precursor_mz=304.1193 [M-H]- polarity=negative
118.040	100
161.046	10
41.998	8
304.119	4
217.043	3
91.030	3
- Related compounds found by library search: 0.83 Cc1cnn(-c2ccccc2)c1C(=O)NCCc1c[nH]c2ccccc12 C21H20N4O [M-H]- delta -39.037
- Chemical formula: C17H15N5O
- What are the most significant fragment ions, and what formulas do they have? 161.046 C7H5N4O-; 118.040 C6H4N3-; 41.998 CNO-
- Diagnostic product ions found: 41.998 = cyanate
- Report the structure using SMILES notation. O=C(NCCc1c[nH]c2ccccc12)c1ccc2nccn2n1
- Instrument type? Orbitrap ID-X
- Which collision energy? NCE 30
